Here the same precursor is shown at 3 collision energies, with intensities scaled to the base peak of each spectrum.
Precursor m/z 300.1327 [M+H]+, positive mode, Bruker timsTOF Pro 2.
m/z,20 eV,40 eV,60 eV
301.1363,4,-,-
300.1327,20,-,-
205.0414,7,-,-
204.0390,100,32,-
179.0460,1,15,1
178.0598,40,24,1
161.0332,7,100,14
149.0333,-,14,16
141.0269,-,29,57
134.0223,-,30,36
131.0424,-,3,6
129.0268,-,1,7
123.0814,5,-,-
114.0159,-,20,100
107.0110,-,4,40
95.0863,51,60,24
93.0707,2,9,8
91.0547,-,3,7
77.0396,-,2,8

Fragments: 204.0390 C7H5F3N3O+, 178.0598 C6H7F3N3+, 161.0332 C6H4F3N2+, 149.0333 C5H4F3N2+, 95.0863 C7H11+
Formula: C14H16F3N3O
Smiles: O=C(NCc1nccc(C(F)(F)F)n1)C(C1CC1)C1CC1
